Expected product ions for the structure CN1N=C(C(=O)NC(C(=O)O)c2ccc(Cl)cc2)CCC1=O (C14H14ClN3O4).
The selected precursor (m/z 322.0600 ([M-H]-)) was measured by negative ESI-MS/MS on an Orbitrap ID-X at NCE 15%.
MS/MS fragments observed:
moz = 82.0293; int = 100; label = C4H4NO- | moz = 111.0560; int = 27; label = C5H7N2O- | moz = 139.0509; int = 99; label = C6H7N2O2- | moz = 141.0666; int = 4; label = C6H9N2O2- | moz = 193.0171; int = 4; label = C9H6ClN2O- | moz = 278.0703; int = 33; label = C13H13ClN3O2-
